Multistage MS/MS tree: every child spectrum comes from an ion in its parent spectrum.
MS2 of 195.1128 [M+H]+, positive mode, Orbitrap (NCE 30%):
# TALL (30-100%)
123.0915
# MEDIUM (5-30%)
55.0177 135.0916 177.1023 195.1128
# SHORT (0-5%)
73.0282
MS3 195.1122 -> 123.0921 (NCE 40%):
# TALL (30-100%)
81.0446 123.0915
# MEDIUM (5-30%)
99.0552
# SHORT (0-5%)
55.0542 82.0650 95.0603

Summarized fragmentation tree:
C10H15N2O2+ -(C3H4O2)-> C7H11N2+
{"formula": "C10H14N2O2", "name": "3-(4,5,6,7-tetrahydro-1H-indazol-1-yl)propanoic acid", "smiles": "O=C(O)CCn1ncc2c1CCCC2"}
